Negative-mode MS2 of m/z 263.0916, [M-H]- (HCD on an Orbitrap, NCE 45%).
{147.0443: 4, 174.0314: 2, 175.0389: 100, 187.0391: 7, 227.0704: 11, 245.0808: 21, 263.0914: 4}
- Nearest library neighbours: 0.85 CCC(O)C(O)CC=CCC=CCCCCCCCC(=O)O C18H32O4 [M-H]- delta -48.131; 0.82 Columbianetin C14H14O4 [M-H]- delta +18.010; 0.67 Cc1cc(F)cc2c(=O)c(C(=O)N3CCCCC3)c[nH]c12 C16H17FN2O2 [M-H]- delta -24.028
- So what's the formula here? C14H16O5
- Composition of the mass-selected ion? C14H15O5-
- What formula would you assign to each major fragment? 245.0808 C14H13O4-, 227.0704 C14H11O3-, 187.0391 C11H7O3-, 175.0389 C10H7O3-, 147.0443 C9H7O2-
- Class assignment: Phenylpropanoids and polyketides > Coumarins and derivatives
- npclassifier: Shikimates and Phenylpropanoids > Coumarins
- Molecular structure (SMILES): CC(C)(O)C(O)Cc1cc2ccc(=O)oc2cc1O
- State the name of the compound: (+)-Peusedanol
- Typical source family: Apiaceae
